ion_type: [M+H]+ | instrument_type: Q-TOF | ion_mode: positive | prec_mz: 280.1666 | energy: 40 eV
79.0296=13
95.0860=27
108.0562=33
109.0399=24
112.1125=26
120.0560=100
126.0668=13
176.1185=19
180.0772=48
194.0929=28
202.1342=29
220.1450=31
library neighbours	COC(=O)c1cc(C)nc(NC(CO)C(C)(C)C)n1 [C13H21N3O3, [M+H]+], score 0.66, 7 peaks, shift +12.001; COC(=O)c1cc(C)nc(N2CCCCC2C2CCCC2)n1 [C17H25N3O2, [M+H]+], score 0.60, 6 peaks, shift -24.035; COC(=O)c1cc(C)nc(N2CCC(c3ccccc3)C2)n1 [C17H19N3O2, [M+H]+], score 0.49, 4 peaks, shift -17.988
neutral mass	279.1583
formula	C14H21N3O3
rdbe	6
name	methyl 2-[4-(1-hydroxyethyl)piperidin-1-yl]-6-methylpyrimidine-4-carboxylate
smiles	COC(=O)c1cc(C)nc(N2CCC(C(C)O)CC2)n1
